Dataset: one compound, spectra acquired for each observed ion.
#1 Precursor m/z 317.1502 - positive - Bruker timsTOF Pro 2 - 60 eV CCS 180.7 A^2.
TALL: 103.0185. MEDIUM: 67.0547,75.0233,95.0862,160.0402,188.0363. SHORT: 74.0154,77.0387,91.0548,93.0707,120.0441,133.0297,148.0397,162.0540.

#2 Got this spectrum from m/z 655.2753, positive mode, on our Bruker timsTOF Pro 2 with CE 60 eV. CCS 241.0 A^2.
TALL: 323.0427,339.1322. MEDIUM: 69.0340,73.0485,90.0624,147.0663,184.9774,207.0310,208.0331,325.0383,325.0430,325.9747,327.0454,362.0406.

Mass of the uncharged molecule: 316.1429 from 317.1502 as [M+H]+; 316.1430 from 655.2753 as [2M+Na]+.
{"formula": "C17H20N2O4", "fragments": "from the [2M+Na]+ precursor, 339.1322 C17H20N2NaO4+; 69.0340 C4H5O+", "smiles": "CN1C(=O)c2ccc(C(=O)NCC3CCCCC3O)cc2C1=O", "name": "N-[(2-hydroxycyclohexyl)methyl]-2-methyl-1,3-dioxo-2,3-dihydro-1H-isoindole-5-carboxamide"}
